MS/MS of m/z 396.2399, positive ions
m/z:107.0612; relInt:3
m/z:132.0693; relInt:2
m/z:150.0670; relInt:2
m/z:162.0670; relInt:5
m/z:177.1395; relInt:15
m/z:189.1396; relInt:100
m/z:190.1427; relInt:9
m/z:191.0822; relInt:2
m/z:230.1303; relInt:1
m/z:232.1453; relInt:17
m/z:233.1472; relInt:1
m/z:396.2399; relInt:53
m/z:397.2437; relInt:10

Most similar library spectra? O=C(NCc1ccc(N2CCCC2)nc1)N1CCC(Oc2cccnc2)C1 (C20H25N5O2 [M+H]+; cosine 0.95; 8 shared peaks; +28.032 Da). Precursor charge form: [M+H]+. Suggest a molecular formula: C22H29N5O2. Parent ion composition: C22H30N5O2+. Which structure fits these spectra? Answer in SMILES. O=C(NCc1ccc(N2CCCCCC2)nc1)N1CCC(Oc2cccnc2)C1. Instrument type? Bruker timsTOF Pro 2. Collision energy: stepped 20/40/60 eV. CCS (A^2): 190.8.
